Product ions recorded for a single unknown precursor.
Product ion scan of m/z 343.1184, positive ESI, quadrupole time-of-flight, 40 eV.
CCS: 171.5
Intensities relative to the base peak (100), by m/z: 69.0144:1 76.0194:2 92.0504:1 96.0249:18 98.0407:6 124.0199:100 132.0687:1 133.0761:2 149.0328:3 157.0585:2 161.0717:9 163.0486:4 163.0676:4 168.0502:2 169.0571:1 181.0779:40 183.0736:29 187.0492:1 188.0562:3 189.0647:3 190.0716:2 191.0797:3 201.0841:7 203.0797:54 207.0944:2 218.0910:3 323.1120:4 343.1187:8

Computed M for [M+H]+: 343.1184 - 1.0073 = 342.1111
formula_candidates=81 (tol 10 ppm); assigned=C15H14F4N4O; error=+2.2 ppm; rdbe=9
Given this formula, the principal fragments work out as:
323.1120 C15H14F3N4O+, loss of hydrogen fluoride (FH)
181.0779 C9H10FN2O+, loss of C6H5F3N2
161.0717 C9H9N2O+, loss of C6H6F4N2
124.0199 C6H3FNO+, loss of C9H12F3N3
96.0249 C5H3FN+, loss of C10H12F3N3O
The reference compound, O=C(c1ccncc1F)N1CCCC(c2ncc(C(F)(F)F)[nH]2)C1, has the formula C15H14F4N4O.
